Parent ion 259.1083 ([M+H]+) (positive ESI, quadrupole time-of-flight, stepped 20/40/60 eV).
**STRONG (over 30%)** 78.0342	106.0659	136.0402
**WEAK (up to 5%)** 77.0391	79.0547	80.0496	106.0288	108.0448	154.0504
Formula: C14H14N2O3
Smiles: O(C)c1ncccc1C(=O)OC(C)c1ccccn1
